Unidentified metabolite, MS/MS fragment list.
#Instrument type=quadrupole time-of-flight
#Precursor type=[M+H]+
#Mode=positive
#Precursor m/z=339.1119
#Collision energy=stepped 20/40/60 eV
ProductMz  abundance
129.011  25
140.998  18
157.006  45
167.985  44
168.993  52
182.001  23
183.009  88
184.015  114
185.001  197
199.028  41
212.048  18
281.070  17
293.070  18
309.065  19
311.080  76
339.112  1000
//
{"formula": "C16H19ClN2O4", "groups": "methoxy, benzene ring, aryl chloride", "smiles": "CCOc1c(Cl)cc(-c2nnc(C3CCCOC3)o2)cc1OC"}
